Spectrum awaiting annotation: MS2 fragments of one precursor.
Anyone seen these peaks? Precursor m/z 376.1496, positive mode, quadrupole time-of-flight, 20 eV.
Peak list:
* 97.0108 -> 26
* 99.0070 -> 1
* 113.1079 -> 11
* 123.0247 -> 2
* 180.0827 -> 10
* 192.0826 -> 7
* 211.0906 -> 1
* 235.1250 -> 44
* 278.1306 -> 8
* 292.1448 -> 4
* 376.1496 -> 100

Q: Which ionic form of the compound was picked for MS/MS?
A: [M+H]+
Q: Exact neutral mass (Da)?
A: 375.1417
Q: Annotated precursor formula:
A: C19H23FN3O2S+
Q: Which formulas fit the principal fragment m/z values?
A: 278.1306 C14H17FN3O2+; 235.1250 C13H16FN2O+; 192.0826 C11H11FNO+; 180.0827 C10H11FNO+; 113.1079 C6H13N2+; 97.0108 C5H5S+
Q: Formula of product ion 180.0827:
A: C10H11FNO+
Q: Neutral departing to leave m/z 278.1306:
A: C5H6S
Q: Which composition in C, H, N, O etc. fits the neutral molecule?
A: C19H22FN3O2S
Q: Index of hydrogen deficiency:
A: 10
Q: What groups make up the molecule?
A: amide, tertiary amine, benzene ring, thiophene, aryl fluoride
Q: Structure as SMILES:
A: O=C(CN1CCCN(C(=O)c2ccc(F)cc2)CC1)NCc1cccs1
